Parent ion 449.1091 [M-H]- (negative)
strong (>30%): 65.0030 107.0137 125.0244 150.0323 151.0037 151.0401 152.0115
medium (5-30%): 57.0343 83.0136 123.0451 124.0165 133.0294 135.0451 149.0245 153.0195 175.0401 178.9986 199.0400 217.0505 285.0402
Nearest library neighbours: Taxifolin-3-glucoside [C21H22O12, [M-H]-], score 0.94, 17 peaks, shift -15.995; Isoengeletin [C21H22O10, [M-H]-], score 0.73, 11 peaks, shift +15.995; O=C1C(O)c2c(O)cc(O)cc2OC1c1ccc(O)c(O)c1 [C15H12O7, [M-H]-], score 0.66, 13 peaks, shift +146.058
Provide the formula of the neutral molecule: C21H22O11
PRECURSOR_FORMULA: C21H21O11-
Formula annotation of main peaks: 152.0115 C7H4O4-; 151.0401 C8H7O3-; 151.0037 C7H3O4-; 150.0323 C8H6O3-; 125.0244 C6H5O3-; 123.0451 C7H7O2-; 107.0137 C6H3O2-; 65.0030 C4HO-
Q: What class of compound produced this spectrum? Flavonoids / Flavonoid glycosides
Natural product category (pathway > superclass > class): Shikimates and Phenylpropanoids > Flavonoids
Which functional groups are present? ketone; phenol; alcohol; glycoside; benzene ring
Candidate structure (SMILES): OC1C(OC2C(=O)c3c(O)cc(O)cc3OC2c2ccc(O)c(O)c2)OC(C)C(O)C1O
What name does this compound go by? Astilbin
Reported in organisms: Smilax glabra, Vitis vinifera, Hypericum perforatum, Engelhardia roxburghiana and 18 more
Which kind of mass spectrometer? Orbitrap ID-X
Collision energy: NCE 60
